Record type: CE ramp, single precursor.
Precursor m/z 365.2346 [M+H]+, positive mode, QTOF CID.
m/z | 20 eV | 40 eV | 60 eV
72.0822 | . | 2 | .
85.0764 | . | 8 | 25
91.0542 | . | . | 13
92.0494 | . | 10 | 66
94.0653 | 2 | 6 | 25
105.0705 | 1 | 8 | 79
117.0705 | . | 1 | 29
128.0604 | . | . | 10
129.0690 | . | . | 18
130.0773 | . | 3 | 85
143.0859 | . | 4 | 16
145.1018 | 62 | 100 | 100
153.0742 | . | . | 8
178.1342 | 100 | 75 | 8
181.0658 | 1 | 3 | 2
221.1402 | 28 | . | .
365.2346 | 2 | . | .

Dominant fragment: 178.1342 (C10H16N3+) at low energy, 145.1018 (C11H13+) at high energy.
Formula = C22H28N4O
Smiles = Cc1ccc2c(c1)C(NC(=O)N1CCN(Cc3cccnc3)CC1)CCC2
